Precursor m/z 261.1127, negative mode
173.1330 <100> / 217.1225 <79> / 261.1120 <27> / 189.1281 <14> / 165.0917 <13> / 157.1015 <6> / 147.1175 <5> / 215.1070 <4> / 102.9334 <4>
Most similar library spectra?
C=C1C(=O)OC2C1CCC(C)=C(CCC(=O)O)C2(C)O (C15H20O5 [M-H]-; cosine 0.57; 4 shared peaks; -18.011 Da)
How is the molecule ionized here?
[M-H]-
Possible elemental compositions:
C9H19N4O3P (+1.9 ppm), C15H18O4 (-2.0 ppm), C16H19FS (+3.2 ppm), C6H17F3N6S (+4.7 ppm); 9 CHNOPSFCl formulas within 5 ppm
From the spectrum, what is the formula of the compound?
C15H18O4
Identify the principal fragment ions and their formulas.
217.1225 C14H17O2-; 189.1281 C13H17O-; 173.1330 C13H17-; 165.0917 C10H13O2-; 157.1015 C12H13-
Likely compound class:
Lipids and lipid-like molecules > Prenol lipids > Terpene lactones
Top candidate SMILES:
C=C1C(=O)OCC2C(C(=O)O)=CC3CC(C)(C)CC132
Name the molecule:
pentalenolactone E
Instrument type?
Orbitrap ID-X
Collision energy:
NCE 30
